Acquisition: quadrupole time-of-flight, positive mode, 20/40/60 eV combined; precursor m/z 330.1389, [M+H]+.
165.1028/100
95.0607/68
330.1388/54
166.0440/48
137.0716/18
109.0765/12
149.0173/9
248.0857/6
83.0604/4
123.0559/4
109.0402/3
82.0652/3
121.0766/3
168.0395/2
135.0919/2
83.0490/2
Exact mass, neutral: 329.1310. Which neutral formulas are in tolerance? C11H22F2N3O4P (+0.1 ppm), C16H19N5OS (+1.8 ppm), C14H26Cl2FNO2 (-2.5 ppm), C12H19N5O6 (-5.8 ppm), C17H20N3O2P (+7.0 ppm); 46 CHNOPSFCl formulas within 10 ppm. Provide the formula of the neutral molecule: C16H19N5OS. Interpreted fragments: 248.0857 C12H14N3OS+, 166.0440 C7H8N3S+, 165.1028 C9H13N2O+, 149.0173 C7H5N2S+, 137.0716 C7H9N2O+, 109.0765 C6H9N2+, 95.0607 C5H7N2+, 83.0604 C4H7N2+. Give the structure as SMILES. Cc1cc2c(NC3CCCOC3c3cnn(C)c3)ncnc2s1. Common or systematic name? 6-methyl-N-[(2R,3S)-2-(1-methyl-1H-pyrazol-4-yl)oxan-3-yl]thieno[2,3-d]pyrimidin-4-amine.
